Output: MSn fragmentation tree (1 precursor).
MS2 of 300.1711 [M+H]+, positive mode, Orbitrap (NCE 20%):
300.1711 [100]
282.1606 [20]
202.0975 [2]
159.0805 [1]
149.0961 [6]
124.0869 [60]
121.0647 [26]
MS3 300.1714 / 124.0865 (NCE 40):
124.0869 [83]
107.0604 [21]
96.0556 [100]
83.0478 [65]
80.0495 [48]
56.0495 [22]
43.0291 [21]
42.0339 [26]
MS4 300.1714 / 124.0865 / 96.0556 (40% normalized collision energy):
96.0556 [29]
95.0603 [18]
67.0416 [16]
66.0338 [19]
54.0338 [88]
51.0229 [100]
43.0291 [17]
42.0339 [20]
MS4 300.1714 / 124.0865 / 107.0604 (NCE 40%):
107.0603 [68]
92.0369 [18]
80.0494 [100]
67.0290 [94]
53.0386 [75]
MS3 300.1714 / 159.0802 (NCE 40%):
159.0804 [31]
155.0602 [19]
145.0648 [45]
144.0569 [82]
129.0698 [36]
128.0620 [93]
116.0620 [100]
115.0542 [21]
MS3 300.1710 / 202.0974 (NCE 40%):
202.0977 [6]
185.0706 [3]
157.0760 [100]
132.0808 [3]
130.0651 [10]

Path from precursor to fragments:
C17H22N3O2+, minus C11H12O2 gives C6H10N3+, minus C2H4 gives C4H6N3+
C17H22N3O2+, minus C11H12O2 gives C6H10N3+, minus H3N gives C6H7N2+
C17H22N3O2+, minus C6H11N3O gives C11H11O+
Q: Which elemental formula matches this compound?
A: C17H21N3O2
Q: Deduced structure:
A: N(C(=O)C(C)Cc1ccc(OC)cc1)c1cc(C2CC2)[nH]n1
